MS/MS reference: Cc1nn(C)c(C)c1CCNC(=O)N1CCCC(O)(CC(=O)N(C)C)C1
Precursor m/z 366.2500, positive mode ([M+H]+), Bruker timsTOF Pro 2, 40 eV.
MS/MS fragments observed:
Peak m/z | 72.045 | 96.081 | 124.076 | 137.108 | 140.107 | 142.087 | 152.107 | 169.134 | 180.114 | 187.145 | 195.114 | 213.124
Int. | 4 | 100 | 12 | 15 | 12 | 5 | 2 | 58 | 7 | 15 | 5 | 12
CCS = 178.8
